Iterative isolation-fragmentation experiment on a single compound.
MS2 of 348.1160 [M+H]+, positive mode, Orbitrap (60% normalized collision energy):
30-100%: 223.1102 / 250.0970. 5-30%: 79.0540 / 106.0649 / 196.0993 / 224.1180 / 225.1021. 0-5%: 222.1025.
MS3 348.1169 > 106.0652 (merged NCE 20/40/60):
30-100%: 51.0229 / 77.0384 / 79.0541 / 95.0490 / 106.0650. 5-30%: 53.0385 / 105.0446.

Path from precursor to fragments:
C20H18N3OS+ -(C13H10N2OS)-> C7H8N+
formula: C20H17N3OS
smiles: Cc1ccc2nc(-c3ccc(NC(=O)Cc4cccs4)cc3)[nH]c2c1
name: N-[4-(5-methyl-1H-benzimidazol-2-yl)phenyl]-2-(2-thienyl)acetamide
